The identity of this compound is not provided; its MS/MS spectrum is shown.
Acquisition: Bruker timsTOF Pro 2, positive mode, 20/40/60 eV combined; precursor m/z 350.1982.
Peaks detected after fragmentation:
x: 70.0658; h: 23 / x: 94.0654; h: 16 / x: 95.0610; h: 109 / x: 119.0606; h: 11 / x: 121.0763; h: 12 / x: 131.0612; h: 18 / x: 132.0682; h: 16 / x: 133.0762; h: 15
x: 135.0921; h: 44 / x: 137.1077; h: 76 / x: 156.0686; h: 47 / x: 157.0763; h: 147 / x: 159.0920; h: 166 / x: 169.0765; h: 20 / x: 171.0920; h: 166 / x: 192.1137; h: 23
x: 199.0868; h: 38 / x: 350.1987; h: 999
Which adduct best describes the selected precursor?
[M+H]+
Molecular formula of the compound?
C20H23N5O
Detected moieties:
amide; benzene ring; pyrrolidine; imidazole; pyrazole
Structure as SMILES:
Cn1cc(C2CCCN2C(=O)Cn2c(C3CC3)nc3ccccc32)cn1
Any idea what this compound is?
2-(2-cyclopropyl-1H-1,3-benzodiazol-1-yl)-1-[2-(1-methyl-1H-pyrazol-4-yl)pyrrolidin-1-yl]ethan-1-one
